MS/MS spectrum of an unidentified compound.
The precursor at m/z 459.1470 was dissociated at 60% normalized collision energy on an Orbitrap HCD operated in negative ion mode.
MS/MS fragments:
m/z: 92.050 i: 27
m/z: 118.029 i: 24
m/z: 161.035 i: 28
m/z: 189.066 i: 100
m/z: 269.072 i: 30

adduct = [M-H]-
formula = C25H21FN4O4
smiles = CCn1c(=O)[nH]c2cc(C(=O)Nc3ccc(C(=O)NCc4ccc(F)cc4)cc3)ccc2c1=O
name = 3-ethyl-N-(4-{[(4-fluorophenyl)methyl]carbamoyl}phenyl)-2,4-dioxo-1,2,3,4-tetrahydroquinazoline-7-carboxamide
